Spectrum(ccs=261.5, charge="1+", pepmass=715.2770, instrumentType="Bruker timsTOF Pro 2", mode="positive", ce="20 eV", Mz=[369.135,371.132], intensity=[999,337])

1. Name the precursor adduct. [2M+Na]+
2. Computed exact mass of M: 346.1448
3. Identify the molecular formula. C19H23ClN2O2
4. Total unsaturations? 9
